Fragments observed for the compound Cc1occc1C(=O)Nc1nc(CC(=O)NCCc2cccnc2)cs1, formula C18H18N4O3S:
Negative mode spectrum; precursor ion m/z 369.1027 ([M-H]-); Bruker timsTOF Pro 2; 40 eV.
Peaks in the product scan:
(113.0185 52.1) <C4H5N2S->
(141.0015 19.8)
(149.0359 100.0)
(187.0511 5.6)
(221.0393 83.5) <C10H9N2O2S->
